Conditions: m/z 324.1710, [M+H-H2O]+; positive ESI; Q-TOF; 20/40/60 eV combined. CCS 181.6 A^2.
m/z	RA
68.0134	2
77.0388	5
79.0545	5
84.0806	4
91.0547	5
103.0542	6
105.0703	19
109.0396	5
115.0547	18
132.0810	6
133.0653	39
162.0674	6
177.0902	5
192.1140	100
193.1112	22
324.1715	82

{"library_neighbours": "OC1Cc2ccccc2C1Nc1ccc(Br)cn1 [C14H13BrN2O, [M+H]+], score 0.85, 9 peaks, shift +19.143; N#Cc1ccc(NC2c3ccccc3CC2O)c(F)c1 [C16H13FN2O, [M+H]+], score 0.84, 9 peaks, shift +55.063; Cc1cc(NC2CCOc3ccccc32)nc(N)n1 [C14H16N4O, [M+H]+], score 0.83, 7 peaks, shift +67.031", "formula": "C19H23N3O3", "fragments": "192.1140 C10H14N3O+, 133.0653 C9H9O+, 105.0703 C8H9+", "smiles": "c1ccc2c(c1)C(NC(=O)c1c(C)nc(C(C)(C)C)[nH]c1=O)C(O)C2"}
